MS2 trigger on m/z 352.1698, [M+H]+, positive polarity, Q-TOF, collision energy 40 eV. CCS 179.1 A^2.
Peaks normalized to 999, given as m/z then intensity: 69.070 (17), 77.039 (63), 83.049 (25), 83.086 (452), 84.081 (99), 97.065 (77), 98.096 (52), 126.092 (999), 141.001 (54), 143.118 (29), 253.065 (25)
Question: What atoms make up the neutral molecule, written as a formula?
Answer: C17H25N3O3S
Question: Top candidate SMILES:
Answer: N1(C(=O)N2CCN(S(=O)(=O)c3ccccc3)CC2)CCC(C)CC1
